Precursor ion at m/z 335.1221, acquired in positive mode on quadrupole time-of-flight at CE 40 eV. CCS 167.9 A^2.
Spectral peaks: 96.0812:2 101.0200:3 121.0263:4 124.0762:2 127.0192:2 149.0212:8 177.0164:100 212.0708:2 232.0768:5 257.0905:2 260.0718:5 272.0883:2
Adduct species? [M+H]+. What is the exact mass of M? 334.1140. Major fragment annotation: 177.0164 C7H4F3O2+, 149.0212 C6H4F3O+, 121.0263 C5H4F3+. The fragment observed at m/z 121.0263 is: C5H4F3+. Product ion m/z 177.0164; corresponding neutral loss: C7H14N2O2. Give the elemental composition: C14H17F3N2O4. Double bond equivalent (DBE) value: 6. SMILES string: Cc1cc(C(=O)N2CCCC(O)(CC(N)=O)C2)c(C(F)(F)F)o1.
